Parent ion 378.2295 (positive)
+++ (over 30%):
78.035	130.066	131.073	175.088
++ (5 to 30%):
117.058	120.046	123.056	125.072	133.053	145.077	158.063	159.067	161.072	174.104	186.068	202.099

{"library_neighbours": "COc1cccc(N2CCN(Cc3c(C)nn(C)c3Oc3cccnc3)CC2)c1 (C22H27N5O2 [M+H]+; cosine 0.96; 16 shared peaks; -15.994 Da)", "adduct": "[M+H]+", "candidate_formulas": "C22H27N5O (+1.8 ppm), C18H32FNO6 (+2.3 ppm), C21H32ClN3O (-3.1 ppm), C14H31F4N5S (-3.7 ppm), C17H27F4N5 (+5.2 ppm); 32 CHNOPSFCl formulas within 10 ppm", "formula": "C22H27N5O", "fragments": "202.099 C11H12N3O+, 175.088 C10H11N2O+, 174.104 C10H12N3+, 161.072 C9H9N2O+, 131.073 C9H9N+, 130.066 C9H8N+, 125.072 C6H9N2O+, 78.035 C5H4N+", "smiles": "Cc1cccc(N2CCN(Cc3c(C)nn(C)c3Oc3cccnc3)CC2)c1", "instrument": "Bruker timsTOF Pro 2", "collision_energy": "60 eV", "ccs": "194.2"}
